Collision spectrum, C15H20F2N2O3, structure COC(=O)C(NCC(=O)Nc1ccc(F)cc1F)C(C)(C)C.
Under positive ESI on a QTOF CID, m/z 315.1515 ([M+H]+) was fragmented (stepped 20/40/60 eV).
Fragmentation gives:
69.070 5 C5H9+
98.097 34 C6H12N+
130.047 2 C6H6F2N+
130.123 24 C7H16NO+
158.118 17 C8H16NO2+
187.068 6 C8H9F2N2O+
255.131 100 C13H17F2N2O+
315.152 11 C15H21F2N2O3+
